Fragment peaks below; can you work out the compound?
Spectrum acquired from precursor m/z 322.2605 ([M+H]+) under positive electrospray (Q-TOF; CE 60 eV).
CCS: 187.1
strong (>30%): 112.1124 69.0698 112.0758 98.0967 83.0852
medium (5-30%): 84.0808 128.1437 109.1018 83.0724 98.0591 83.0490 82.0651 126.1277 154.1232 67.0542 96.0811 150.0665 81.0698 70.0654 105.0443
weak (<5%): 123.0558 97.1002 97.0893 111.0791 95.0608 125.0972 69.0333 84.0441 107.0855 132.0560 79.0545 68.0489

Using [M+H]+, the arithmetic 322.2605 - 1.0073 gives 321.2532 Da for M.
Candidates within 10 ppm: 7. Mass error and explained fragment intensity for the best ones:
C17H31N5O +1.1 ppm, 99%
C14H32FN5O2 -2.4 ppm, 63%
C15H36N3O2P -4.0 ppm, 63%
C14H35N5OS -9.4 ppm, 63%
Of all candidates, C17H31N5O explains the product ions best (+1.1 ppm, RDBE 5).
Identify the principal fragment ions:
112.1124 C7H14N+, loss of C10H18N4O
112.0758 C6H10NO+, loss of C11H22N4
98.0967 C6H12N+, loss of C11H20N4O
83.0852 C6H11+, loss of C11H21N5O
69.0698 C5H9+, loss of C12H23N5O
Candidate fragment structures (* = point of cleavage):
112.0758 *C(=O)N1CCC(*)CC1
Final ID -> CC(C)C1CCN(C(=O)NCC(c2cnn(C)c2)N(C)C)CC1 | C17H31N5O
